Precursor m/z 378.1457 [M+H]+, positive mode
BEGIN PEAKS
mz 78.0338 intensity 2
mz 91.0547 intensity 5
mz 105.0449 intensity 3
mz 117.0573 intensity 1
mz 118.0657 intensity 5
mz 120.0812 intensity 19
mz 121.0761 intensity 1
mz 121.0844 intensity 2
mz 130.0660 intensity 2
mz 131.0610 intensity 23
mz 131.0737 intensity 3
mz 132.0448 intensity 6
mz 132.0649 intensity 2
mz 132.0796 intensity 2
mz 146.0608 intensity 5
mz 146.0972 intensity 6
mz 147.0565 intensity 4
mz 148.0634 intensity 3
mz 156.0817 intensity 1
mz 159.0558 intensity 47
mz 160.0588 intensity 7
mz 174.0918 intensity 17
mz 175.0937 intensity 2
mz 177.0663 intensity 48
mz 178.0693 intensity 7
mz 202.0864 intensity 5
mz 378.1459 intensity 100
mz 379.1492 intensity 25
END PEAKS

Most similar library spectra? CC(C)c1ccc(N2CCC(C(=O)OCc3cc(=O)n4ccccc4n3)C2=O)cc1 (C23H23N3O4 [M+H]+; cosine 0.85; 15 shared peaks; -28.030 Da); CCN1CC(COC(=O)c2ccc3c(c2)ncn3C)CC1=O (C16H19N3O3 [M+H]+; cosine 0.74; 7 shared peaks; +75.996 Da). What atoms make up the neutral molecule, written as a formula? C21H19N3O4. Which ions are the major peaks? 177.0663 C9H9N2O2+, 159.0558 C9H7N2O+, 131.0610 C8H7N2+. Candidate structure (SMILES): Cc1ccc(N2CC(C(=O)OCc3cc(=O)n4ccccc4n3)CC2=O)cc1. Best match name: {4-oxo-4H-pyrido[1,2-a]pyrimidin-2-yl}methyl 1-(4-methylphenyl)-5-oxopyrrolidine-3-carboxylate. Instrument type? Bruker timsTOF Pro 2. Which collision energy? stepped 20/40/60 eV. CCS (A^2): 178.1.
